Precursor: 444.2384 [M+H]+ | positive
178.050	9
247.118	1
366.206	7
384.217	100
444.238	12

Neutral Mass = 443.2308
Formula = C25H33NO6
Precursor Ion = C25H34NO6+
Smiles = CC(=O)OC1CC2(C)C(CCC(C)C23Cc2c(O)cc4c(c2O3)CNC4=O)C(C)(C)C1O
Name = Stachyin A
Instrument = Orbitrap ID-X
Collision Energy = NCE 15%
